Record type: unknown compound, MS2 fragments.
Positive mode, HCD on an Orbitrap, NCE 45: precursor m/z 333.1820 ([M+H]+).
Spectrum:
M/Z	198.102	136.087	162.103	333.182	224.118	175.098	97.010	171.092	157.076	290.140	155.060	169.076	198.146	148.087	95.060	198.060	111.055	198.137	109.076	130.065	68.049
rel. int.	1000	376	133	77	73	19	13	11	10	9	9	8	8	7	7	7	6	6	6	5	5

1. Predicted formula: C19H20N6
2. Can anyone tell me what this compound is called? 3-[4-(4-Methylpyrimidin-2-yl)piperazin-1-yl]-6-phenylpyridazine
3. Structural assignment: Cc1ccnc(N2CCN(c3ccc(-c4ccccc4)nn3)CC2)n1
